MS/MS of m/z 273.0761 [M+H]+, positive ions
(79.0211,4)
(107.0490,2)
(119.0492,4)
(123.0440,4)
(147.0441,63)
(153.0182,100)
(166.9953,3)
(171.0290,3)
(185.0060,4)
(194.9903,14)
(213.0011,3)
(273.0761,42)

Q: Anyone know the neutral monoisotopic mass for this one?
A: 272.0685
Q: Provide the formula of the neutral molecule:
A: C15H12O5
Q: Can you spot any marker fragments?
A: 147.0441 = coumaroyl acylium
Q: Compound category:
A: Phenylpropanoids and polyketides > Linear 1,3-diarylpropanoids
Q: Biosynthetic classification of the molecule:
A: Shikimates and Phenylpropanoids; Flavonoids; Chalcones
Q: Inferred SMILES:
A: O=C(C=Cc1ccc(O)cc1)c1c(O)cc(O)cc1O
Q: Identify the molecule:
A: naringenin chalcone
Q: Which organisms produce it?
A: Streptomyces venezuelae, Salvia xalapensis, Salvia leucantha, Populus tristis and others
Q: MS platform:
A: Orbitrap ID-X
Q: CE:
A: 30% (normalized)
